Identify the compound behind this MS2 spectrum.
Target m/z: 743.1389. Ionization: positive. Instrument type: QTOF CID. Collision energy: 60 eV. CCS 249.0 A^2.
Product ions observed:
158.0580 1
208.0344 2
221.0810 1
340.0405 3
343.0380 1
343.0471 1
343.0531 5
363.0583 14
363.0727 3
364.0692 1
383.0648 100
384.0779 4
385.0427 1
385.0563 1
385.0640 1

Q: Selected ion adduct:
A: [2M+Na]+
Q: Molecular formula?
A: C18H14F2N2O2S
Q: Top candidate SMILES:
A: C=C1c2ccccc2C(=O)N1CC(=O)Nc1ccc(SC(F)F)cc1
